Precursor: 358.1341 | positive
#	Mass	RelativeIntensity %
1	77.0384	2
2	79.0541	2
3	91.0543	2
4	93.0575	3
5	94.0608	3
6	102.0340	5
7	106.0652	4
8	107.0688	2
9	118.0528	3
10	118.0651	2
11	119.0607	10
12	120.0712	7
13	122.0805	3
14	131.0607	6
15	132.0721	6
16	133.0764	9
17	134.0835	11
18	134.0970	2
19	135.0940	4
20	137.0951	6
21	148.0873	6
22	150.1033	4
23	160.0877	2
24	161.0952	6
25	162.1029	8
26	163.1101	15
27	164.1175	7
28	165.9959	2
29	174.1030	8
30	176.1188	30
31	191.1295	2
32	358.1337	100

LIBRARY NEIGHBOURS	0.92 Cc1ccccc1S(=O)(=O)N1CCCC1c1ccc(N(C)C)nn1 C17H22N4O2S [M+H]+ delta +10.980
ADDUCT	[M+H]+
CANDIDATE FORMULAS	C18H25Cl2NO2 (+1.6 ppm), C17H19N5O2S (+2.5 ppm), C10H19F3N7O2P (-6.1 ppm), C13H23Cl2F2N5 (-8.5 ppm), C13H21F2NO8 (+9.2 ppm); 77 CHNOPSFCl formulas within 10 ppm
FORMULA	C17H19N5O2S
FRAGMENTS	176.1188 C10H14N3+, 174.1030 C10H12N3+, 164.1175 C9H14N3+, 162.1029 C9H12N3+, 148.0873 C8H10N3+, 134.0835 C8H10N2+, 133.0764 C8H9N2+, 119.0607 C7H7N2+
GROUPS	nitrile, sulfonamide, benzene ring, pyrrolidine
SMILES	O=S(=O)(c1ccccc1C#N)N1CCCC1c1ccc(N(C)C)nn1
INSTRUMENT	Bruker timsTOF Pro 2
COLLISION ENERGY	20/40/60 eV combined
CCS	177.5
